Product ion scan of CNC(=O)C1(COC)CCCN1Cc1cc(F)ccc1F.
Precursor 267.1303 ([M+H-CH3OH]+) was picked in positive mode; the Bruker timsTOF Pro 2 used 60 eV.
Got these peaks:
strong (>30%): 101.0205 127.0359 [C7H5F2+]
medium (5-30%): 77.0372 [C6H5+] 81.0332 [C5H5O+] 127.0315
weak (<5%): 107.0301
Ion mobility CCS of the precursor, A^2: 154.1
